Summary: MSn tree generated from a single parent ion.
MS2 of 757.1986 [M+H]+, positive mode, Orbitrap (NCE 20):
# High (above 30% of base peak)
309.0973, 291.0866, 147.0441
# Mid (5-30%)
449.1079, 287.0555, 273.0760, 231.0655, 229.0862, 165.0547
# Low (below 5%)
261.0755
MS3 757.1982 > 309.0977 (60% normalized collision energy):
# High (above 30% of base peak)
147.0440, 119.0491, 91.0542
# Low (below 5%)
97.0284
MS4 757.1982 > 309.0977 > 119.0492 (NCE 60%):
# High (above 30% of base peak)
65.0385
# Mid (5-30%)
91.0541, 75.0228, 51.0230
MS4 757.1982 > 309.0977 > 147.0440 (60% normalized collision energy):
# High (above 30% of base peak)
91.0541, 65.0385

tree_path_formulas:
C36H37O18+ -(C21H20O11)-> C15H17O7+ -(C7H10O6)-> C8H7O+
C36H37O18+ -(C21H20O11)-> C15H17O7+ -(C6H10O5)-> C9H7O2+
- Deduce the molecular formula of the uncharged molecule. C36H36O18
- SMILES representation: O=C(C=Cc1ccc(O)cc1)OC1C(Oc2c(-c3ccc(O)cc3)oc3cc(OC4OC(CO)C(O)C(O)C4O)cc(O)c3c2=O)OC(CO)C(O)C1O
